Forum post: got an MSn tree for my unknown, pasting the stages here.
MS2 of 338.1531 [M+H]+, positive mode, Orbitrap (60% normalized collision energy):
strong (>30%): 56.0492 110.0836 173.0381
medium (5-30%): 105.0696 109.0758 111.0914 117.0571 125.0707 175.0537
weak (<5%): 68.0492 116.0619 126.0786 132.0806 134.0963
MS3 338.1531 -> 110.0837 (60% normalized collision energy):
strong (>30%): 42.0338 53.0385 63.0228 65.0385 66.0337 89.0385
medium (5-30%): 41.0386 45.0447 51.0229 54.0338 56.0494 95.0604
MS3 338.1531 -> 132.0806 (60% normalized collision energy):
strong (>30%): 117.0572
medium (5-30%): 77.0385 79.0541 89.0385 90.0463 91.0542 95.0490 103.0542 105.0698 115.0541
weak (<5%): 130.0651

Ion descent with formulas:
C16H24N3O3S+ -(C10H14NO3S)-> C6H10N2+
C16H24N3O3S+ -(C7H14N2O3S)-> C9H10N+
FORMULA	C16H23N3O3S
SMILES	COC(CNS(=O)(=O)c1c(C)nn(C)c1C)c1ccccc1C
